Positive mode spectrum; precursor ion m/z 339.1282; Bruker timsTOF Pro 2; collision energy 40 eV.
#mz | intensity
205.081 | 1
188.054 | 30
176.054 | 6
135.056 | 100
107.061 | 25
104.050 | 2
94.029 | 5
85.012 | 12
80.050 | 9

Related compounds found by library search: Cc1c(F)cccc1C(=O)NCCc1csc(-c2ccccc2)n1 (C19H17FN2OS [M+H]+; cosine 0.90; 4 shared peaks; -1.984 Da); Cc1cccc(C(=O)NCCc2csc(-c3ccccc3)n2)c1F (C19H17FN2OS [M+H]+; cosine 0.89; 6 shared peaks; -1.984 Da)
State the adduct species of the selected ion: [M+H]+
State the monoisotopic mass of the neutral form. 338.1201
Possible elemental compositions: C14H21ClF2N2O3 (+0.1 ppm), C18H18N4OS (+2.3 ppm), C20H16F2N2O (-6.3 ppm), C14H21ClF6 (-7.9 ppm); 70 CHNOPSFCl formulas within 10 ppm
Provide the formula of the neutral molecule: C18H18N4OS
Moieties: amide; benzene ring; thiazole; pyrimidine
Enter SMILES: Cc1ncc(C(=O)NCCc2csc(-c3ccccc3)n2)c(C)n1
